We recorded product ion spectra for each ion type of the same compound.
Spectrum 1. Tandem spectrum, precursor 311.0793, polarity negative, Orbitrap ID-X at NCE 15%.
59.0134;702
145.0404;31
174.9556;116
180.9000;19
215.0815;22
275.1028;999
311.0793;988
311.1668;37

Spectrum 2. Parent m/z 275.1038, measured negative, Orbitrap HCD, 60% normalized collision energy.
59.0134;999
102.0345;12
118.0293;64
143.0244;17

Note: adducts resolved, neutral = 276.1099 from 311.0793 as [M+Cl]-; 276.1111 from 275.1038 as [M-H]-.
formula: C14H16N2O4
fragments: from the [M+Cl]- precursor, 275.1028 C14H15N2O4-, 145.0404 C8H5N2O-, 59.0134 C2H3O2-
smiles: CC(=O)N(O)C1c2cc(C#N)ccc2OC(C)(C)C1O
